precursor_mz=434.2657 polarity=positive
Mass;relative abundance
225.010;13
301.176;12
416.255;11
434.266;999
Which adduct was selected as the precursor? [M+H]+. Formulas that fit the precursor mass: C22H41FNO2PS (+1.1 ppm), C24H31N7O (-1.4 ppm), C21H40FN3OS2 (-2.9 ppm); 34 CHNOPSFCl formulas within 5 ppm. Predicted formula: C24H31N7O. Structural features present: amide, tertiary amine, benzene ring, piperidine, piperazine, pyrazole, pyrimidine. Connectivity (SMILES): CC1CCN(c2nc(C(=O)N3CCN(Cc4ccccc4)CC3)nc3c2cnn3C)CC1. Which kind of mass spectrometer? Orbitrap ID-X. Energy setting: NCE 20%.
